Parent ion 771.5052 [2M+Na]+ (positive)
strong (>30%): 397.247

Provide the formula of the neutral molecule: C22H34N2O3. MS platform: Bruker timsTOF Pro 2. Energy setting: 20 eV. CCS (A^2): 280.7.
